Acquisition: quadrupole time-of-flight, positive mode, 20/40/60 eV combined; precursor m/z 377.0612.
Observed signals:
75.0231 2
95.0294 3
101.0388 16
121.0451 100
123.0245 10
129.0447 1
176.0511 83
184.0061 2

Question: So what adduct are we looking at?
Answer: [M+H]+
Question: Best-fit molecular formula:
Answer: C17H13FN2O5S
Question: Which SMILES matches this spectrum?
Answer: NS(=O)(=O)c1ccc(C(=O)OCc2ncc(-c3ccc(F)cc3)o2)cc1
